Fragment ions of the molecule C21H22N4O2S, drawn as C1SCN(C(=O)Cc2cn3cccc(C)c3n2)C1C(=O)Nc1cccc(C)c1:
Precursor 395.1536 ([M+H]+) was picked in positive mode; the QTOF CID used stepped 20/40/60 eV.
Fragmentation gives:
- s 30-100%: 145.076,395.154,173.071
- m 5-30%: 119.061,260.085
- w 0-5%: 191.082,185.071,92.050,88.021,288.081
Collision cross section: 192.6
